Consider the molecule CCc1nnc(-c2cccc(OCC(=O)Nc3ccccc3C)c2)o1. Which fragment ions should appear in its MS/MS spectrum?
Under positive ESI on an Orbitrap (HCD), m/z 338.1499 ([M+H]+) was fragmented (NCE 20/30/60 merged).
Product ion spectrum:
S [30-100%] | 120.0806 [C8H10N+],191.0813 [C10H11N2O2+],338.1494 [C19H20N3O3+]
M [5-30%] | 65.0382 [C5H5+],92.0490 [C6H6N+],104.0489 [C7H6N+],106.0647 [C7H8N+],120.0440 [C7H6NO+],121.0279,175.0865 [C10H11N2O+],203.0815 [C11H11N2O2+]
W [0-5%] | 91.0537 [C7H7+],93.0330 [C6H5O+],93.0695 [C7H9+],95.0487 [C6H7O+],105.0330 [C7H5O+],107.0725 [C7H9N+],110.0597,147.0548 [C8H7N2O+],231.0764 [C12H11N2O3+]
